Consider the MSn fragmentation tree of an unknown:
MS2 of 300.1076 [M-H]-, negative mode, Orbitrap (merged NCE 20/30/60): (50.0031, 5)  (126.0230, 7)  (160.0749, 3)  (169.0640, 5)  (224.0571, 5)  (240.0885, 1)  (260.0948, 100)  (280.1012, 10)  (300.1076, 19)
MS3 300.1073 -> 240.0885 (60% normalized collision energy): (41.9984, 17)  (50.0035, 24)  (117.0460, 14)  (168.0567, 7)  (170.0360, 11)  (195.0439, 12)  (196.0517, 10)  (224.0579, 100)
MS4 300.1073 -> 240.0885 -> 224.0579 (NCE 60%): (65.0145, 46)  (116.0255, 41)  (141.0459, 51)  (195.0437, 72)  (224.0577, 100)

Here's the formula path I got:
C12H13F3N5O- -(F3H3)-> C12H10N5O- -(CH4)-> C11H6N5O-
{"formula": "C12H14F3N5O", "smiles": "Cc1nn(C)c(C)c1-c1cc(C(=O)NCC(F)(F)F)[nH]n1"}
